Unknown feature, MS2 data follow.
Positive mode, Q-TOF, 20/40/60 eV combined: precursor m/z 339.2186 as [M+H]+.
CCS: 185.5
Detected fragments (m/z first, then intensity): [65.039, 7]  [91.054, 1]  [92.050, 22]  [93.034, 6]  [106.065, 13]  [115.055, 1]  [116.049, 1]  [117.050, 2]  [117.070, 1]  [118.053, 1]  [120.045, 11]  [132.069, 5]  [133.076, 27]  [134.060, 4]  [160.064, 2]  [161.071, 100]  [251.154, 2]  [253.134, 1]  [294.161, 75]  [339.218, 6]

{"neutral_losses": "C2H7N (dimethylamine or ethylamine) to 294.161", "formula": "C20H26N4O", "smiles": "Cc1ncc(C(=O)NC(C)C(c2ccccc2)N(C)C)c(C2CC2)n1"}
